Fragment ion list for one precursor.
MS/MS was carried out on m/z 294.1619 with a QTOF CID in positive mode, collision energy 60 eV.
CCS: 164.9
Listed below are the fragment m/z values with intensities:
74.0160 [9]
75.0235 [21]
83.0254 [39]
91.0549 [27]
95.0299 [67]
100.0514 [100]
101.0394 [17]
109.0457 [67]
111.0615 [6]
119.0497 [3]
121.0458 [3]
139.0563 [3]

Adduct [M+H]+ -> M = 294.1619 - 1.0073 = 293.1546 Da
Taking C15H20FN3O2 from the 14 candidates at 10 ppm (+2.3 ppm error, RDBE 7).
With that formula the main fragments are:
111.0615 C7H8F+, loss of C8H13N3O2
109.0457 C7H6F+, loss of C8H15N3O2; fluorobenzyl
100.0514 C3H6N3O+, loss of C12H15FO
95.0299 C6H4F+, loss of C9H17N3O2
Cleaved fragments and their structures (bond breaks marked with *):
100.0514 *n1nc(C)n(*)c1=O
95.0299 *c1cccc(F)c1
What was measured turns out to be C(C)(C)(C)n1nc(C)n(CCOc2cccc(F)c2)c1=O, i.e. C15H20FN3O2.
